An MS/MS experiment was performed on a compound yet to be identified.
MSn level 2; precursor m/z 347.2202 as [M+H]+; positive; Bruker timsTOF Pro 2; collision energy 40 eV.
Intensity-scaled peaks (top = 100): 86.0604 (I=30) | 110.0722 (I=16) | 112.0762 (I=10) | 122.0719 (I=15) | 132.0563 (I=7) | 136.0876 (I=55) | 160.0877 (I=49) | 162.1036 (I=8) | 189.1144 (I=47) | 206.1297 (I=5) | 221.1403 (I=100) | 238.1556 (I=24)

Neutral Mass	346.2117
Fragments	221.1403 C11H17N4O+, 189.1144 C10H13N4+, 160.0877 C9H10N3+, 136.0876 C7H10N3+, 86.0604 C4H8NO+
Formula	C17H26N6O2
Rdbe	8
Groups	methoxy; tertiary amine; pyrrolidine
Smiles	COC1CC(c2nc(C3CC3)n[nH]2)N(Cc2noc(C(C)(C)C)n2)C1
